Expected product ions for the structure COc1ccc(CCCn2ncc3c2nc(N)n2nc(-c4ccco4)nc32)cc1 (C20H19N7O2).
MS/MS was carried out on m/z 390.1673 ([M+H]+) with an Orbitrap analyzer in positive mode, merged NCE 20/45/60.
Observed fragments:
strong: 121.0646; 242.0791
medium: 91.0540; 109.0394; 134.0460; 149.0962; 161.0570; 241.0711; 254.0791; 390.1681
weak: 81.0444; 93.0696; 109.0646; 133.0646; 134.0725; 187.0729; 214.0838; 282.1105
